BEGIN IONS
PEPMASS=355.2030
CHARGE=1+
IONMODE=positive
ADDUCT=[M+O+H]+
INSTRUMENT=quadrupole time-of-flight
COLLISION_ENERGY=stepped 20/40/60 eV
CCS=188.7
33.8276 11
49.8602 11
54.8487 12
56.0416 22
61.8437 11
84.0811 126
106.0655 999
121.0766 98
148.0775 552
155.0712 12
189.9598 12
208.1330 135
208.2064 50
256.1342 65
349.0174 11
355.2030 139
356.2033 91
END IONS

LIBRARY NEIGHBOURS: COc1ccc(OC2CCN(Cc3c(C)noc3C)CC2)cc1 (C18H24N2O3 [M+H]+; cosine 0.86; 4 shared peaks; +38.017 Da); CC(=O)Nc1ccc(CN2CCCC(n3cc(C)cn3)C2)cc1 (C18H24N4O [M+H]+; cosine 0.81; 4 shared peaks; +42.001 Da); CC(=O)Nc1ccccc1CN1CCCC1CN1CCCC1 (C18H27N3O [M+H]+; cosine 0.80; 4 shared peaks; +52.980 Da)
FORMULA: C21H26N2O2
FRAGMENTS: 148.0775 C9H10NO+, 121.0766 C7H9N2+, 106.0655 C7H8N+, 84.0811 C5H10N+
GROUPS: amide; tertiary amine; benzene ring; piperidine
SMILES: CC(=O)Nc1ccccc1CN1CCC(Oc2ccc(C)cc2)CC1
